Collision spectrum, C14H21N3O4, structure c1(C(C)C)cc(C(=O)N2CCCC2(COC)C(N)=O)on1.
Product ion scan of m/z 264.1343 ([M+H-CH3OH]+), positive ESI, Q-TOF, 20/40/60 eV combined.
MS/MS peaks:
0-5% at m/z 67.0406 [C4H5N+], 84.0818 [C5H10N+], 94.0649 [C6H8N+], 109.0749 [C6H9N2+], 127.0878 [C6H11N2O+], 138.0567 [C7H8NO2+].
5-30% at m/z 68.0131 [C3H2NO+], 82.0649 [C5H8N+], 100.0756 [C5H10NO+], 110.0599 [C6H8NO+], 155.0822 [C7H11N2O2+], 177.0662 [C9H9N2O2+], 222.0873 [C10H12N3O3+].
30-100% at m/z 264.1346 [C13H18N3O3+].
